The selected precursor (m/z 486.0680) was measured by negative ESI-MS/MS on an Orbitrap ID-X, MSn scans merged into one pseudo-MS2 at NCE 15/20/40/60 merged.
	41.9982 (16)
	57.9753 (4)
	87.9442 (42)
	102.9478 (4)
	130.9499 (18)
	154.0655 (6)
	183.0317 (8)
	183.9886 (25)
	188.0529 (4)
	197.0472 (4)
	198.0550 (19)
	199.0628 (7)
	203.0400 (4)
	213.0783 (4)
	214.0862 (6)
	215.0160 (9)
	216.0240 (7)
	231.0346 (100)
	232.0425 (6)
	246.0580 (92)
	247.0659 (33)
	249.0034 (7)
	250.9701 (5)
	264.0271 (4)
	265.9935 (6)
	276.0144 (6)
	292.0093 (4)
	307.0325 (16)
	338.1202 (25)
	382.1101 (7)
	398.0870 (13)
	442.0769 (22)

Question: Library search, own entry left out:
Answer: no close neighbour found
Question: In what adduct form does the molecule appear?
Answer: [M-H]-
Question: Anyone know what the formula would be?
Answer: C23H21NO7S2
Question: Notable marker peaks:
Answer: 41.9982 = cyanate
Question: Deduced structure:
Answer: COc1cc(C2c3sc(=O)[nH]c3SCC2(CC(=O)O)C(=O)O)ccc1OCc1ccccc1
